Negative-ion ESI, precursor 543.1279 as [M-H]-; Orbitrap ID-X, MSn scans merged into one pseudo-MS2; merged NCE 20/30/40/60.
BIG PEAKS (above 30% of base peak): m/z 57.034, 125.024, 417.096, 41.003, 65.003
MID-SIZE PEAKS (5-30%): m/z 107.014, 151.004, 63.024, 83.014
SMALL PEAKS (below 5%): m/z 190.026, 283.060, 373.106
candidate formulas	C24H29ClO12 (+0.8 ppm), C16H26F5N4O9P (-1.1 ppm), C28H26F2O7S (-2.9 ppm), C30H24O10 (-3.3 ppm), C23H24N6O8S (-4.5 ppm); 334 CHNOPSFCl formulas within 5 ppm
formula	C30H24O10
precursor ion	C30H23O10-
smiles	O=C1c2c(O)cc(O)cc2OC(c2ccc(O)cc2)C1c1c(O)cc(O)c2c1OC(c1ccc(O)cc1)C(O)C2
